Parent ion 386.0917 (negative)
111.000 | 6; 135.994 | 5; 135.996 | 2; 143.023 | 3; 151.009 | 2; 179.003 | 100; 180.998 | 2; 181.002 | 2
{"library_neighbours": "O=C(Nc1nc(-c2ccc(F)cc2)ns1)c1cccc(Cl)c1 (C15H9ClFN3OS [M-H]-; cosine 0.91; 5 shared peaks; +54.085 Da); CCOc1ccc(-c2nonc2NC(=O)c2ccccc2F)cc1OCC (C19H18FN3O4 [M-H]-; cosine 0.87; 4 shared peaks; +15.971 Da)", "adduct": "[M-H]-", "formula": "C19H18ClN3O4", "smiles": "CCOc1ccc(-c2nonc2NC(=O)c2ccc(Cl)cc2)cc1OCC", "instrument": "Bruker timsTOF Pro 2", "collision_energy": "60 eV", "ccs": "189.7"}
